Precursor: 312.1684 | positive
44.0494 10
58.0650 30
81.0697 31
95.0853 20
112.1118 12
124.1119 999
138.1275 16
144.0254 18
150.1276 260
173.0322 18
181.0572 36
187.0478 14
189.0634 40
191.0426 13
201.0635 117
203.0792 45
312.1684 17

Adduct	[M+H]+
Candidate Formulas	C16H20F3N3 (+0.6 ppm), C11H26FN5S2 (-0.8 ppm), C14H17N9 (+1.4 ppm); 10 CHNOPSFCl formulas within 5 ppm
Formula	C16H20F3N3
Precursor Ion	C16H21F3N3+
Smiles	C1CC2CN(C3CN(c4ncccc4C(F)(F)F)C3)CC2C1
Instrument	Orbitrap ID-X
Collision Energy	NCE 45
